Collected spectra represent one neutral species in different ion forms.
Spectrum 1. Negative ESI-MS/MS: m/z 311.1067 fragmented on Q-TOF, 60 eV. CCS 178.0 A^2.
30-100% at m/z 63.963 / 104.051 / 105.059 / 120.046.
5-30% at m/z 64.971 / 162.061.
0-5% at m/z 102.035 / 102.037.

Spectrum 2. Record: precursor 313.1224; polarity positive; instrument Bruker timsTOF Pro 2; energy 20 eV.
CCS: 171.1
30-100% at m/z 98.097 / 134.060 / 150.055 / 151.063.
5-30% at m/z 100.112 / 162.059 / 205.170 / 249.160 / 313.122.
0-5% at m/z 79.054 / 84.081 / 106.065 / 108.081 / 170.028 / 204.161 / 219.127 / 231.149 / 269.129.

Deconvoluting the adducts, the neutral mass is 312.1140 from 311.1067 as [M-H]-; 312.1151 from 313.1224 as [M+H]+.
Q: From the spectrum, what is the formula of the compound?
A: C14H20N2O4S
Q: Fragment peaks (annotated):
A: from the [M+H]+ precursor, 151.063 C8H9NO2+; 150.055 C8H8NO2+; 134.060 C8H8NO+; 100.112 C6H14N+; 98.097 C6H12N+
Q: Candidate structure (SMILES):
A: c1cc(C(=O)O)ccc1N(C)S(=O)(=O)N1CCCC(C)C1
